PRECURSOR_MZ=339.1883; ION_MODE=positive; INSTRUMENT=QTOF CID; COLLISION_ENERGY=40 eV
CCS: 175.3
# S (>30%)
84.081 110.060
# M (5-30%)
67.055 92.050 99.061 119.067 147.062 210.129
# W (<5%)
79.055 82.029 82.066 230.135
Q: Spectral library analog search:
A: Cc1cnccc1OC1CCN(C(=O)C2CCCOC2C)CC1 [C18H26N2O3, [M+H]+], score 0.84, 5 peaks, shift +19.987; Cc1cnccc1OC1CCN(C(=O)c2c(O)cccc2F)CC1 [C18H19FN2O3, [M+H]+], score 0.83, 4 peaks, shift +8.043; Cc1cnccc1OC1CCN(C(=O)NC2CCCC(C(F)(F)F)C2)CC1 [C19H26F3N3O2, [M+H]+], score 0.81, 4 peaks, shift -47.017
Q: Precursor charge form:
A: [M+H]+
Q: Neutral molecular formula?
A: C18H24F2N2O2
Q: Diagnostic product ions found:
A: 84.081 = tetrahydropyridinium (piperidine type)
Q: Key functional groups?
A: amide; pyridine; piperidine
Q: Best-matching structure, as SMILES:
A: Cc1ccnc(OC2CCN(C(=O)C3CCCCC3(F)F)CC2)c1
Q: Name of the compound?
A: 2-{[1-(2,2-difluorocyclohexanecarbonyl)piperidin-4-yl]oxy}-4-methylpyridine
